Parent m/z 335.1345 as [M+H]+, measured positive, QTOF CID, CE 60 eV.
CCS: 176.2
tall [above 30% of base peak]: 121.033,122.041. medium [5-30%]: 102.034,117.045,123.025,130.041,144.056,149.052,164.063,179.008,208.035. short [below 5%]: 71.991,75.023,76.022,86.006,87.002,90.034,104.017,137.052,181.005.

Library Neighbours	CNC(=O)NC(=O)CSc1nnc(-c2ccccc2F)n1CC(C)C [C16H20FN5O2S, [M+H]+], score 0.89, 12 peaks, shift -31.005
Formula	C16H19FN4OS
Fragments	208.035 C9H7FN3S+; 179.008 C8H4FN2S+; 164.063 C8H7FN3+; 76.022 C2H6NS+; 71.991 C2H2NS+
Smiles	CNC(=O)CSc1nnc(-c2ccccc2F)n1C1CCCC1
